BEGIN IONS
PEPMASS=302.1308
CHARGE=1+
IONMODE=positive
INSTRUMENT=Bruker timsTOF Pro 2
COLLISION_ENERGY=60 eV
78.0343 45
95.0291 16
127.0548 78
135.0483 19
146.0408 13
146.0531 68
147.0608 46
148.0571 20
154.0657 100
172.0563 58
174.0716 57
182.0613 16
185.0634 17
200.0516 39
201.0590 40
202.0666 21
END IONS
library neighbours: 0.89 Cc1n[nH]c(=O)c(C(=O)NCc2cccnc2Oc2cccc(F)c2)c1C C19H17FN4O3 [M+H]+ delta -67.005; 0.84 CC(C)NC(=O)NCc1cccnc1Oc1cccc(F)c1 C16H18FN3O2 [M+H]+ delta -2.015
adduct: [M+H]+
neutral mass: 301.1227
candidate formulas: C8H18ClF2N7O (+1.9 ppm), C16H16FN3O2 (+2.9 ppm), C13H20ClF4N (+4.9 ppm), C11H16F5N3O (+7.2 ppm), C11H14F3N7 (-9.1 ppm); 32 CHNOPSFCl formulas within 10 ppm
formula: C16H16FN3O2
fragments: 202.0666 C12H9FNO+; 201.0590 C12H8FNO+; 200.0516 C12H7FNO+; 185.0634 C12H8FN+; 174.0716 C11H9FN+; 172.0563 C11H7FN+; 154.0657 C11H8N+; 78.0343 C5H4N+
groups: urea; benzene ring; pyridine; aryl fluoride
smiles: O=C(NCc1cccnc1Oc1cccc(F)c1)NC1CC1
